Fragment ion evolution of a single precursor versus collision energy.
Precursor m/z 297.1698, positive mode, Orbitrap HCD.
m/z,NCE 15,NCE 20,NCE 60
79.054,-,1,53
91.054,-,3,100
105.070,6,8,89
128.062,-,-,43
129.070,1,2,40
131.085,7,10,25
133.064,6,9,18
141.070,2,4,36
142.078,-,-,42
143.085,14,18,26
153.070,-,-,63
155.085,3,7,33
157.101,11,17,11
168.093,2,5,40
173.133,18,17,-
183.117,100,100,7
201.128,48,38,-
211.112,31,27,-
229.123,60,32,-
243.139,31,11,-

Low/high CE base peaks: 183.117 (C14H15+) / 91.054 (C7H7+).
adduct	[M+H]+
formula	C16H24O5
class	Sesquiterpenoids
smiles	C=CC1(C)CC(O)C(C(=C)C(=O)OC)C(O)C1C(=C)CO
name	METHYL 2-[4-ETHENYL-2,6-DIHYDROXY-3-(3-HYDROXYPROP-1-EN-2-YL)-4-METHYLCYCLOHEXYL]PROP-2-ENOATE
